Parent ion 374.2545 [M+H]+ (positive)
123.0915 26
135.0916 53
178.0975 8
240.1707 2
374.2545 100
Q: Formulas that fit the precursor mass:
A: C15H32ClN9 (+0.8 ppm), C20H31N5O2 (-1.5 ppm), C15H34F3N5S (-4.0 ppm); 10 CHNOPSFCl formulas within 5 ppm
Q: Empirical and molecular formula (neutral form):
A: C20H31N5O2
Q: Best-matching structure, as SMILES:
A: CC(=O)N1CCN(C(=O)NCc2cnc3n2CCCC3)CC12CCCCC2
Q: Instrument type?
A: Orbitrap ID-X
Q: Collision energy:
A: NCE 20%
